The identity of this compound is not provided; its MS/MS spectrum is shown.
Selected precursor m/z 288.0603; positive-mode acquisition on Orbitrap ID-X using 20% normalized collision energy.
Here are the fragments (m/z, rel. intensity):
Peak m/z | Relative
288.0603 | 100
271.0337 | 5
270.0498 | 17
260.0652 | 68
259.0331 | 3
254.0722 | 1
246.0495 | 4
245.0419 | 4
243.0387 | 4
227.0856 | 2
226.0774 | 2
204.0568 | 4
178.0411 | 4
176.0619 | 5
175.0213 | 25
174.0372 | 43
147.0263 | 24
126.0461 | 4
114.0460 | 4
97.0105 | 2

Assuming [M+H-H2O]+, subtracting the adduct gives 288.0603 + 17.0033 = 305.0636 Da for the neutral.
For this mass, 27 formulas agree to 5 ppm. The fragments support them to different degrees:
C8H11F4N3O5 +0.3 ppm, 91%
C14H12FN3O2S +0.5 ppm, 100%
C15H16NO2PS -1.1 ppm, 94%
Best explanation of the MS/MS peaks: C14H12FN3O2S (+0.5 ppm, RDBE 10).
Diagnostic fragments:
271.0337 C14H8FN2OS+, loss of ammonia (H3N)
270.0498 C14H9FN3S+, loss of water (H2O)
260.0652 C13H11FN3S+, loss of carbon monoxide (CO)
176.0619 C9H7FN3+, loss of C5H4OS
175.0213 C10H7OS+, loss of C4H4FN3
174.0372 C10H8NS+, loss of C4H3FN2O
147.0263 C9H7S+, loss of C5H4FN3O
Candidate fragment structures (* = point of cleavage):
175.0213 *CC(*)(c1ccoc1)c1cccs1
Spectrum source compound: OC(CNc1ncc(F)cn1)(c1ccoc1)c1cccs1, C14H12FN3O2S.
